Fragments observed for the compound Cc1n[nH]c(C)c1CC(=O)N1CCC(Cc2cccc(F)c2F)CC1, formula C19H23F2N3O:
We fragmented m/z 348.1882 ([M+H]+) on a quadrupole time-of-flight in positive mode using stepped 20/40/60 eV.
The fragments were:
68.049: 4 (C4H6N+); 109.076: 75 (C6H9N2+); 127.035: 5 (C7H5F2+); 137.071: 5 (C7H9N2O+); 212.125: 28 (C12H16F2N+); 348.189: 100 (C19H24F2N3O+)
CCS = 187.7
